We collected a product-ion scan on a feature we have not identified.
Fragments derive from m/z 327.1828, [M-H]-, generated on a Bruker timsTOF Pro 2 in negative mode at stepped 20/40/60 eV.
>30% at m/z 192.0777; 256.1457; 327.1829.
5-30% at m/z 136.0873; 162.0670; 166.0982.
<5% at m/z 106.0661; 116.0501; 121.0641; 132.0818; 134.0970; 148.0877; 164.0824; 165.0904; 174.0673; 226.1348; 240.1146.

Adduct [M-H]- -> M = 327.1828 + 1.0073 = 328.1901 Da
Mass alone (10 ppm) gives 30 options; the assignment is C18H24N4O2, error +0.5 ppm, RDBE 9.
Can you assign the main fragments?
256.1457 C15H18N3O-, loss of C3H5NO
192.0777 C9H10N3O2-, loss of C9H13N
166.0982 C8H12N3O-, loss of C10H11NO
162.0670 C8H8N3O-, loss of C10H15NO
136.0873 C7H10N3-, loss of C11H13NO2
Substructures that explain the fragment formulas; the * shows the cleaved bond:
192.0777 *C(=O)Cc1nnc(C2CCOCC2)[nH]1
166.0982 *Cc1nnc(C2CCOCC2)[nH]1
Best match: N-ethyl-N-(2-methylphenyl)-2-[5-(oxan-4-yl)-4H-1,2,4-triazol-3-yl]acetamide (C18H24N4O2), SMILES CCN(C(=O)Cc1nnc(C2CCOCC2)[nH]1)c1ccccc1C
Similar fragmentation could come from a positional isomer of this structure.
